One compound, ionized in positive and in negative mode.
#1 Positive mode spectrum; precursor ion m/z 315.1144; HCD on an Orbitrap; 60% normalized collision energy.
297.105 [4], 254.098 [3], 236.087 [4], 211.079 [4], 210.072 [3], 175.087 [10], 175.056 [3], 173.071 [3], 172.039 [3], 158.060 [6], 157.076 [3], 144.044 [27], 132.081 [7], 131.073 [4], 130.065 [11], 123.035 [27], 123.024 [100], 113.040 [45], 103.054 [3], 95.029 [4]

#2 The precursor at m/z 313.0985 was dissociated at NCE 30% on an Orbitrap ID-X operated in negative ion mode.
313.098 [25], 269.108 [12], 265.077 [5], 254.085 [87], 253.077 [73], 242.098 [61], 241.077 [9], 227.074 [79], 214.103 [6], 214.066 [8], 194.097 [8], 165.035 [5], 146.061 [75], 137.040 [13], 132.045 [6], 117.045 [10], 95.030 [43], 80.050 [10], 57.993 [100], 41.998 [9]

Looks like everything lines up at 314.1071 from 315.1144 as [M+H]+; 314.1058 from 313.0985 as [M-H]- neutral.
{"formula": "C17H15FN2O3", "fragments": "from the [M-H]- precursor, 254.085 C15H11FN2O-, 253.077 C15H10FN2O-, 242.098 C15H13FNO-, 95.030 C6H4F-, 57.993 CNO2-", "smiles": "Cn1cc(C=CC(=O)c2cccc(F)c2)cc1C=CC(=O)NO"}
